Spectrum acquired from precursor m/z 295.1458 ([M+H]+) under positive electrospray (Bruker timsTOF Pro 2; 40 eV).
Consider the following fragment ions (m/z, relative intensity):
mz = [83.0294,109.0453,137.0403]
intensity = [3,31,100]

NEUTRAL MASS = 294.1380
FORMULA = C15H19FN2O3
PRECURSOR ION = C15H20FN2O3+
FRAGMENTS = 137.0403 C8H6FO+, 109.0453 C7H6F+
DIAGNOSTIC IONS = 109.0453 = fluorobenzyl
GROUPS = carboxylic acid, amide, secondary amine, benzene ring, pyrrolidine, aryl fluoride
SMILES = OC(=O)CNC1(C)CCN(C(=O)c2ccc(F)c(C)c2)C1
NAME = 2-{[1-(4-fluoro-3-methylbenzoyl)-3-methylpyrrolidin-3-yl]amino}acetic acid
